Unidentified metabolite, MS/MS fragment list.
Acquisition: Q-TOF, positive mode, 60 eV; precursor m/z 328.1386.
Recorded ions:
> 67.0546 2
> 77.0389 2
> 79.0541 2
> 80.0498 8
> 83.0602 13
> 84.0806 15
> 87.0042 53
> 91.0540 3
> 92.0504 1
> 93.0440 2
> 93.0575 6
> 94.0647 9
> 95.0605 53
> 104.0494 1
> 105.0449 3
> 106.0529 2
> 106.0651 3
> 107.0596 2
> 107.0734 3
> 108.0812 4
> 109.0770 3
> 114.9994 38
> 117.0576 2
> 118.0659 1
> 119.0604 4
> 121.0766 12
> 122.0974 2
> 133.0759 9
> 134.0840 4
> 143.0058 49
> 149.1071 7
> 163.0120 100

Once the [M+H]+ adduct is accounted for, M = 328.1386 - 1.0073 = 327.1313 Da.
Filtering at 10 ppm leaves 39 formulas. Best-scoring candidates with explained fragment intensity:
C16H20ClF2N3 -0.2 ppm, 100%
C11H17F4N5O2 -1.6 ppm, 96%
C14H16F3N5O +1.9 ppm, 100%
C14H19F2N5S -4.9 ppm, 100%
C14H16F3N5O and C16H20ClF2N3 explain the fragments about equally well. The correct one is C14H16F3N5O (+1.9 ppm, RDBE 8).
Product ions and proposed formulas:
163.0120 C5H2F3N2O+, loss of C9H15N3
143.0058 C5HF2N2O+, loss of C9H16FN3
133.0759 C8H9N2+, loss of C6H8F3N3O
121.0766 C7H9N2+, loss of C7H8F3N3O
95.0605 C5H7N2+, loss of C9H10F3N3O
94.0647 C6H8N+, loss of C8H9F3N4O
84.0806 C5H10N+, loss of C9H7F3N4O; tetrahydropyridinium (piperidine type)
83.0602 C4H7N2+, loss of C10H10F3N3O
80.0498 C5H6N+, loss of C9H11F3N4O
Compound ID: 2-(1-methyl-1H-pyrazol-4-yl)-1-[3-(trifluoromethyl)-1H-pyrazole-5-carbonyl]piperidine; molecular formula C14H16F3N5O; SMILES Cn1cc(C2CCCCN2C(=O)c2cc(C(F)(F)F)n[nH]2)cn1
